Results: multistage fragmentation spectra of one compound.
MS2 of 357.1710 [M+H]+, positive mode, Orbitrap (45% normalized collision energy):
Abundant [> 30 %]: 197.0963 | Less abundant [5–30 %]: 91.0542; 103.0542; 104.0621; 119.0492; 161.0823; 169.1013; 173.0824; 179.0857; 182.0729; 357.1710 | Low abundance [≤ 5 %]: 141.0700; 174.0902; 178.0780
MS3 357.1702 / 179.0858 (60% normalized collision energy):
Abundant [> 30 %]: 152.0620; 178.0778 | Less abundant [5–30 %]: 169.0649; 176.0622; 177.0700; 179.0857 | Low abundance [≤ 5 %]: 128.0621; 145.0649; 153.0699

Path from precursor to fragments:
C22H21N4O+, minus C8H10N4O gives C14H11+
Formula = C22H20N4O
Smiles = Nc1ccc2ncnc(NCCc3ccc(Oc4ccccc4)cc3)c2c1
